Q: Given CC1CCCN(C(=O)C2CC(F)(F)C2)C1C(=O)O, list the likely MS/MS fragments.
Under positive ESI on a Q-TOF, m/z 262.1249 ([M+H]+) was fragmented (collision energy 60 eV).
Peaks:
minor (≤ 5 %): 69.0713 [C5H9+]	81.0708 [C6H9+]	82.0661 [C5H8N+]	83.0735 [C5H9N+]	96.0817 [C6H10N+]	99.0245 [C5H4FO+] | intermediate (5–30 %): 70.0662 [C4H8N+]	71.0302 [C4H4F+]	91.0361 [C4H5F2+] | dominant (> 30 %): 98.0970 [C6H12N+]
Collision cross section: 153.1
